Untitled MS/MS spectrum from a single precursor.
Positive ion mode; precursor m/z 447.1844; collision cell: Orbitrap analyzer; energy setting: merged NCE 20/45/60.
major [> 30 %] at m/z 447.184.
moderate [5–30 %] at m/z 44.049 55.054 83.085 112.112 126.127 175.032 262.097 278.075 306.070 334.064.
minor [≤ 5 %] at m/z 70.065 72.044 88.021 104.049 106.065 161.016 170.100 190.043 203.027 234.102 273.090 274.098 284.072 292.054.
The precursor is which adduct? [M+H]+. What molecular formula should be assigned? C25H26N4O2S. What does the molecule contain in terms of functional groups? amide; lactam; thioether; benzene ring. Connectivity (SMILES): CN(C(=O)CSC1=Nc2ccccc2C2=NC(c3ccccc3)C(=O)N12)C1CCCCC1.
